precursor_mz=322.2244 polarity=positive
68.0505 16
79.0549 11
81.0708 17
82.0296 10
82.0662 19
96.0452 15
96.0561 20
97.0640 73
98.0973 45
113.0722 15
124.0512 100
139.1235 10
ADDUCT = [M+H]+
CANDIDATE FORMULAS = C13H28FN5O3 (-1.5 ppm), C16H27N5O2 (+2.0 ppm), C15H31NO6 (+6.2 ppm), C13H31N5O2S (-8.5 ppm); 10 CHNOPSFCl formulas within 10 ppm
FORMULA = C16H27N5O2
SMILES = CC1CN(C(=O)C(C)(C)C)CC(C)N1C(=O)Cc1cnnn1C
INSTRUMENT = Bruker timsTOF Pro 2
COLLISION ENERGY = 60 eV
CCS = 175.0
